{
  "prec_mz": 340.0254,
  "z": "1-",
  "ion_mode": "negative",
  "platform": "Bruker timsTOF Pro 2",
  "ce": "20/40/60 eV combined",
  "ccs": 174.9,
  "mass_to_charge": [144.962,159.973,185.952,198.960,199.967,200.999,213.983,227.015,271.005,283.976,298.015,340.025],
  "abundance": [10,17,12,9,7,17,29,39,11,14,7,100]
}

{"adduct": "[M-H]-", "neutral_mass": "341.0334", "candidate_formulas": "C11H9FN5O5P (+0.4 ppm), C14H13Cl2N3O3 (-2.1 ppm), C8H13ClF4N3O3P (+2.2 ppm); 117 CHNOPSFCl formulas within 10 ppm", "formula": "C14H13Cl2N3O3", "precursor_ion": "C14H12Cl2N3O3-", "smiles": "Cc1noc(C)c1N(C)C(=O)C(=O)Nc1ccc(Cl)c(Cl)c1"}
